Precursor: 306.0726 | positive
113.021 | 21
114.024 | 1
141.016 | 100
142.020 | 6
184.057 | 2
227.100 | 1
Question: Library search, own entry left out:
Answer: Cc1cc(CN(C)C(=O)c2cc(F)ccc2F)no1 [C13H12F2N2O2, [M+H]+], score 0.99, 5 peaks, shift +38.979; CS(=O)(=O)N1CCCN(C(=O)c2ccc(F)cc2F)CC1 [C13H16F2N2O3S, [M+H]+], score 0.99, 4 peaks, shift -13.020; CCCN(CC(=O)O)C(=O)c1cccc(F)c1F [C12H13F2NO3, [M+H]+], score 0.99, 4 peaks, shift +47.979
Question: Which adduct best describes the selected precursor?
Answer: [M+H]+
Question: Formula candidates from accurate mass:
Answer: C11H13F2N3O3S (+2.5 ppm), C8H18Cl2FN5S (+3.0 ppm), C22H8FN (+4.1 ppm), C11H16ClF4NS (+8.2 ppm); 58 CHNOPSFCl formulas within 10 ppm
Question: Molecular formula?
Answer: C11H13F2N3O3S
Question: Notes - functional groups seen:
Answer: amide; sulfonamide; benzene ring; piperazine; aryl fluoride
Question: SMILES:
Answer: NS(=O)(=O)N1CCN(C(=O)c2ccc(F)c(F)c2)CC1
Question: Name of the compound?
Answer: 4-(3,4-difluorobenzoyl)piperazine-1-sulfonamide
Question: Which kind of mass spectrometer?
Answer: Bruker timsTOF Pro 2
Question: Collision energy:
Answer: 40 eV
Question: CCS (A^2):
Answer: 162.5
